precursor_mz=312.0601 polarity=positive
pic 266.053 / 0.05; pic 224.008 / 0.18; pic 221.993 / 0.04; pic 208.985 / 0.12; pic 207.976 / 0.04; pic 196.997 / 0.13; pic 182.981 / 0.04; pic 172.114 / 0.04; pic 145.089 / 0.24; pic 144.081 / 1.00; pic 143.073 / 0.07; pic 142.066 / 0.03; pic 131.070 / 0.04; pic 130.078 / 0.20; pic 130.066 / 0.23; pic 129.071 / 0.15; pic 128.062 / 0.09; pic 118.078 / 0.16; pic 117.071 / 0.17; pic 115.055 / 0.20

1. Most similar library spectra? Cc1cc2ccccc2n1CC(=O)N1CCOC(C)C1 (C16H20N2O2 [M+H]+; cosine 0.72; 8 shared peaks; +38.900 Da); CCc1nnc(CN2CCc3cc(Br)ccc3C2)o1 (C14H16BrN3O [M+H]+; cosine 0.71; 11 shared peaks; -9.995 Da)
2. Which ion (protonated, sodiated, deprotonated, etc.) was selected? [M+H]+
3. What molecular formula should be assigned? C14H18BrNO2
4. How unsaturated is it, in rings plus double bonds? 6
5. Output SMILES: Cc1cc(Br)c2c(c1)CN(C(=O)C(C)(C)O)CC2
6. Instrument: Bruker timsTOF Pro 2
7. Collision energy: 60 eV
8. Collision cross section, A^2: 164.0
